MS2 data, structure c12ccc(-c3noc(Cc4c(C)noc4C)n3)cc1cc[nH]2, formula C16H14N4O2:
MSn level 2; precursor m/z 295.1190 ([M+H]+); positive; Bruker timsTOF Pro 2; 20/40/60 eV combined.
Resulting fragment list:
158.0721:100 172.0878:39 116.0497:36 226.0988:21 253.1067:21 131.0610:19 110.0607:15 225.1149:8 208.0885:8 181.0780:6 198.1006:6 254.0922:5
CCS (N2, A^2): 240.6
